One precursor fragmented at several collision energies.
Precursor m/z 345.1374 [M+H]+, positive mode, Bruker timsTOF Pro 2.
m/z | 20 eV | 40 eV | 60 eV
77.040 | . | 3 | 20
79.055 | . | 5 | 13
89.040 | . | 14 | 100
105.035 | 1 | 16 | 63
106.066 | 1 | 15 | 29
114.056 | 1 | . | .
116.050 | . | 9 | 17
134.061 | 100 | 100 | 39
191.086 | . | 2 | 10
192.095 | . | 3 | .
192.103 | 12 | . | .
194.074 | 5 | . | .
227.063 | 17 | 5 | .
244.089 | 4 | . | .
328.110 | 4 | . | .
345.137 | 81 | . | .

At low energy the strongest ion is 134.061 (C8H8NO+), but at high energy 89.040 (C7H5+) outgrows it.
1. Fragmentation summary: 192.103 C11H14NO2+, 134.061 C8H8NO+, 116.050 C8H6N+, 106.066 C7H8N+, 105.035 C7H5O+, 89.040 C7H5+, 79.055 C6H7+, 77.040 C6H5+
2. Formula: C19H21ClN2O2
3. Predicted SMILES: CC1COC(c2ccccc2Cl)CN1C(=O)c1ccc(CN)cc1
4. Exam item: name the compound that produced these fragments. 1-{4-[2-(2-chlorophenyl)-5-methylmorpholine-4-carbonyl]phenyl}methanamine
